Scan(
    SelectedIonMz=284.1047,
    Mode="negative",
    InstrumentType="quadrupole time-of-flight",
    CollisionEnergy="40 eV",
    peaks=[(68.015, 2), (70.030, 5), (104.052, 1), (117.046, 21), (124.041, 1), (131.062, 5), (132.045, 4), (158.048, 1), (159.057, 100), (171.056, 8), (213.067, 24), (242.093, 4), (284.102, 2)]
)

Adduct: [M-H]-
Formula: C15H15N3O3
Smiles: O=C1CCC(C(=O)Nc2cccc(-c3ncco3)c2)CN1
